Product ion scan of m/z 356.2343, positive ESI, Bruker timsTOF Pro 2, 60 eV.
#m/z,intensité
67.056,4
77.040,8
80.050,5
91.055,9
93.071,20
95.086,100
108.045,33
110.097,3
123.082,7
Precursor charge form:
[M+H]+
Possible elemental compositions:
C18H30FN3O3 (-0.3 ppm), C19H34NO3P (-1.7 ppm), C21H29N3O2 (+2.9 ppm), C18H30F5N (-7.9 ppm), C15H34FN3O3S (-9.8 ppm); 31 CHNOPSFCl formulas within 10 ppm
Which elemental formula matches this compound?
C21H29N3O2
Assign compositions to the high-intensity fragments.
108.045 C6H6NO+; 95.086 C7H11+; 93.071 C7H9+; 91.055 C7H7+; 77.040 C6H5+
Canonical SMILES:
Cn1cccc1C(=O)NC12CCCC1N(C(=O)C13CCCCC1C3)CC2
